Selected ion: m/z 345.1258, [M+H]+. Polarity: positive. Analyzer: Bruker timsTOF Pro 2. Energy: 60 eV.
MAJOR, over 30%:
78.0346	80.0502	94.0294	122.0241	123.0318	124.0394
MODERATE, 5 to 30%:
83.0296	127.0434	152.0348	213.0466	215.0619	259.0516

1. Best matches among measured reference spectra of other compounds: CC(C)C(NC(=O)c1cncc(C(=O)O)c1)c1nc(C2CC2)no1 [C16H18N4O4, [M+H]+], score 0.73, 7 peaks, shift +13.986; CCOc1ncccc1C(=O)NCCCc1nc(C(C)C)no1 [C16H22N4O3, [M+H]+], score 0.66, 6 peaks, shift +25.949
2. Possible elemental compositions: C18H17FN2O4 (+3.7 ppm), C12H26FN2O2PS2 (+8.1 ppm), C14H19F2N4O2P (-8.3 ppm); 81 CHNOPSFCl formulas within 10 ppm
3. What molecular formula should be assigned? C18H17FN2O4
4. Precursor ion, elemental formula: C18H18FN2O4+
5. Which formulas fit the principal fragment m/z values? 124.0394 C6H6NO2+; 123.0318 C6H5NO2+; 122.0241 C6H4NO2+
6. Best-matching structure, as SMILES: O=C(O)c1cncc(C(=O)Nc2ccc(F)cc2OC2CCCC2)c1
